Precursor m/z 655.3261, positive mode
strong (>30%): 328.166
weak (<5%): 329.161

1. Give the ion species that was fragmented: [2M+H]+
2. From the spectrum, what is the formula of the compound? C18H21N3O3
3. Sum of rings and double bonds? 10
4. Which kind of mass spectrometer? Bruker timsTOF Pro 2
5. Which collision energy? 20 eV
6. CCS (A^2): 253.9
